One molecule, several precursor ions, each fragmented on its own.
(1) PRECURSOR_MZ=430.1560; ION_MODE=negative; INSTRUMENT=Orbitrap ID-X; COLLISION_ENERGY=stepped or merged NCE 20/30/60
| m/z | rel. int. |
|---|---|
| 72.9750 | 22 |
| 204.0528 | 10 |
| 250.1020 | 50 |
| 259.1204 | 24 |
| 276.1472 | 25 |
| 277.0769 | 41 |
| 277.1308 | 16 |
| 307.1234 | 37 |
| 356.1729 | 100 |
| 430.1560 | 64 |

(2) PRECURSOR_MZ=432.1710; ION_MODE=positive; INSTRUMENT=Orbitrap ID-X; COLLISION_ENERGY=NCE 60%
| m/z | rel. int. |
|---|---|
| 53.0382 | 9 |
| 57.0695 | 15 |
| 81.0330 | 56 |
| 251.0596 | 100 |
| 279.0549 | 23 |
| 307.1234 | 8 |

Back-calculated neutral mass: 431.1633 from 430.1560 as [M-H]-; 431.1637 from 432.1710 as [M+H]+.
Q: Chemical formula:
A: C20H25N5O4S
Q: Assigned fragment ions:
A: from the [M+H]+ precursor, 279.0549 C11H11N4O3S+; 251.0596 C10H11N4O2S+; 81.0330 C5H5O+; 57.0695 C4H9+; 53.0382 C4H5+
Q: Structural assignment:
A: Cn1c(=O)c2c(SCC(=O)NCc3ccco3)nc(CC(C)(C)C)nc2n(C)c1=O
